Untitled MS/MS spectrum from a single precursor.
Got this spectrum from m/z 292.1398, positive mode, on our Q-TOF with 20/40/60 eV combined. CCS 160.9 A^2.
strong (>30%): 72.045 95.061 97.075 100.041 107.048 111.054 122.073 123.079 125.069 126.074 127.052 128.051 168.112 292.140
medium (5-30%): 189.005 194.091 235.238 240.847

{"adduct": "[M+H]+", "precursor_ion": "C13H18N5O3+", "fragments": "122.073 C6H8N3+; 100.041 C4H6NO2+; 95.061 C5H7N2+; 72.045 C3H6NO+", "formula": "C13H17N5O3", "rdbe": "8", "smiles": "Cn1nccc1C1CN(C(=O)NCc2ccon2)CCO1"}
